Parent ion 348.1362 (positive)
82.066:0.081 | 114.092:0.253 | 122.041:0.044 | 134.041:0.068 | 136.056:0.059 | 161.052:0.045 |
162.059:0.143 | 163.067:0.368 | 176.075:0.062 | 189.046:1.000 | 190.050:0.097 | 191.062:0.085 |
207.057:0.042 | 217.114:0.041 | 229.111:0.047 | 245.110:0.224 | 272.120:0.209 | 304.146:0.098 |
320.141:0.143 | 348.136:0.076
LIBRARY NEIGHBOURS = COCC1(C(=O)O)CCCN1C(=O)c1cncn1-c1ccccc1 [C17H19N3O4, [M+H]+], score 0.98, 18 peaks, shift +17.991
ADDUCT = [M+H]+
FORMULA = C17H18FN3O4
FRAGMENTS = 320.141 C16H19FN3O3+, 304.146 C16H19FN3O2+, 272.120 C15H15FN3O+, 191.062 C10H8FN2O+, 189.046 C10H6FN2O+, 163.067 C9H8FN2+, 162.059 C9H7FN2+, 114.092 C6H12NO+
RDBE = 10
SMILES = COCC1(C(=O)O)CCCN1C(=O)c1cncn1-c1ccc(F)cc1
INSTRUMENT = Bruker timsTOF Pro 2
COLLISION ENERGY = 40 eV
CCS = 176.0
